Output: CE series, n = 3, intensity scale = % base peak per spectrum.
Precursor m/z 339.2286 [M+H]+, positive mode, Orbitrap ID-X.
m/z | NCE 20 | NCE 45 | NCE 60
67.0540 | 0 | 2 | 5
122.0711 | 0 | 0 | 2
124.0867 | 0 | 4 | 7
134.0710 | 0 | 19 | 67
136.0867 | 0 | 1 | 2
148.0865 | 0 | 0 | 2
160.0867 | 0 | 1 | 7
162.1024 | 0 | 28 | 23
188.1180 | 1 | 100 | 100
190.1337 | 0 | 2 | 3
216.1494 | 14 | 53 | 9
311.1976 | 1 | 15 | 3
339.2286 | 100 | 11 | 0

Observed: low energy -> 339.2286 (C19H27N6+) base peak; high energy -> 188.1180 (C11H14N3+) base peak.
Fragments	311.1976 C17H23N6+, 216.1494 C13H18N3+, 188.1180 C11H14N3+, 162.1024 C9H12N3+, 134.0710 C7H8N3+
Formula	C19H26N6
Smiles	C1CC(c2cc(N3CCCC(N(C)c4ncc(C)cn4)C3)ncn2)C1
